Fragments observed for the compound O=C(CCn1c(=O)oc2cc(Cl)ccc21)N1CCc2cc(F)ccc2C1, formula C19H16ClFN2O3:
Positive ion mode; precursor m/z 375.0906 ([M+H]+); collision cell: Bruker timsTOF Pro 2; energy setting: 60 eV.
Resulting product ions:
74.0149 [3][C6H2+] 75.0235 [6] 102.0343 [30][C7H4N+] 111.0002 [100] 115.0550 [3] 117.0577 [4][C8H7N+] 123.0609 [13][C8H8F+] 130.0403 [4] 132.0818 [4] 133.0456 [3][C9H6F+] 135.0486 [3][C8H6FN+] 135.0611 [4][C9H8F+] 138.0110 [57][C7H5ClN+] 139.0063 [7] 150.0722 [8][C9H9FN+] 152.0877 [20][C9H11FN+] 160.0560 [4][C10H7FN+] 170.0008 [15][C7H5ClNO2+] 182.0013 [54] 206.0977 [3][C12H13FNO+]
CCS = 188.8
